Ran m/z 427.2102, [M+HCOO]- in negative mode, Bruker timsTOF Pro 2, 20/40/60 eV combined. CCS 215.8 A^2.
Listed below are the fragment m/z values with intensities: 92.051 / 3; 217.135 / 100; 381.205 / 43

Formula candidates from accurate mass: C20H26N6O2 (+0.7 ppm), C18H39O2PS2 (-2.4 ppm), C14H31ClN6O4 (+6.5 ppm); 55 CHNOPSFCl formulas within 10 ppm
Identify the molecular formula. C20H26N6O2
Formula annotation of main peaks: 381.205 C20H25N6O2-, 217.135 C13H17N2O-, 92.051 C6H6N-
Substructure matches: amide, urea, benzene ring
Translate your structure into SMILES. O=C(Nc1ccc(C(=O)N2CCCCCC2)cc1)NC1CCCn2ncnc21
